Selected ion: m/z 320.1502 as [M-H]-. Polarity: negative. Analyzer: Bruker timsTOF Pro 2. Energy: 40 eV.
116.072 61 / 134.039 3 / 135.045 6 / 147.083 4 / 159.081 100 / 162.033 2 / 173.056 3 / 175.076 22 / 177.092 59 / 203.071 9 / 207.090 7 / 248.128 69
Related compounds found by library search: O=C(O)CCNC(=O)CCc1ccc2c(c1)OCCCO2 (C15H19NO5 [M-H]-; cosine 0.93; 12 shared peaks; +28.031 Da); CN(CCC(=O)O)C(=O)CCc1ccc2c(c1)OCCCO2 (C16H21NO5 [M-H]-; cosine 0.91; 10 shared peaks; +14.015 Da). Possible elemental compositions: C17H23NO5 (-0.5 ppm), C11H24N5O4P (+2.8 ppm), C18H24FNOS (+3.8 ppm); 27 CHNOPSFCl formulas within 10 ppm. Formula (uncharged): C17H23NO5. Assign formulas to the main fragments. 248.128 C14H18NO3-, 159.081 C11H11O-, 116.072 C5H10NO2-. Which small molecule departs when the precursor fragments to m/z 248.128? C3H4O2. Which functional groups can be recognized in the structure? carboxylic acid; amide; benzene ring. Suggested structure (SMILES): c1c(CCC(=O)N(CC)CCC(=O)O)ccc2c1OCCCO2. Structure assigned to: 3-[3-(3,4-dihydro-2H-1,5-benzodioxepin-7-yl)-N-ethylpropanamido]propanoic acid.
